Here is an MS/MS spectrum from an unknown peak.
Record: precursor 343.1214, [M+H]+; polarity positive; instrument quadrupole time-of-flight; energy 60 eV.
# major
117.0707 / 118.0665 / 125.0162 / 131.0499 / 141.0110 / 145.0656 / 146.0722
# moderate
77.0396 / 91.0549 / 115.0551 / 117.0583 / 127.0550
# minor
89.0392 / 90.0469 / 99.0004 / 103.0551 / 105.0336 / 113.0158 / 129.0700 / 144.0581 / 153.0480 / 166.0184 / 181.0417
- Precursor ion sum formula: C19H20ClN2O2+
- Note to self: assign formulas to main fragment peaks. 145.0656 C10H9O+; 141.0110 C7H6ClO+; 131.0499 C9H7O+; 125.0162 C7H6Cl+; 118.0665 C8H8N+; 117.0707 C9H9+; 115.0551 C9H7+; 91.0549 C7H7+
- Fingerprint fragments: 125.0162 = chlorobenzyl; 91.0549 = benzyl/tropylium; 77.0396 = phenyl
- Anyone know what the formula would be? C19H19ClN2O2
- Hydrogen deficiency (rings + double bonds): 11
- Structural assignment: O=C(NC1CCCOc2c(Cl)cccc21)C1CCc2cccnc21
